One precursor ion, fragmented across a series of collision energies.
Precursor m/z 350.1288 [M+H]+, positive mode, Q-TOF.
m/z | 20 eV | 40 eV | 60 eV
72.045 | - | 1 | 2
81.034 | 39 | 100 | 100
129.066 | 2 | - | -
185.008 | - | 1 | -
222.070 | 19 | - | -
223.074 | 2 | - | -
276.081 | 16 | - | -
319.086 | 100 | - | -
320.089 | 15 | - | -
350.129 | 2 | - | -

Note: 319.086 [C14H15N4O3S+] is the top peak at low CE, replaced by 81.034 [C5H5O+] once the energy is high.
Major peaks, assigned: 319.086 C14H15N4O3S+, 276.081 C13H14N3O2S+, 222.070 C10H12N3OS+, 81.034 C5H5O+. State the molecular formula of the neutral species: C15H19N5O3S. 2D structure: CNC(=O)NC(=O)CCSc1nnc(C2CC2)n1Cc1ccco1. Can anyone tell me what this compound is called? 1-[3-({5-cyclopropyl-4-[(furan-2-yl)methyl]-4H-1,2,4-triazol-3-yl}sulfanyl)propanoyl]-3-methylurea.
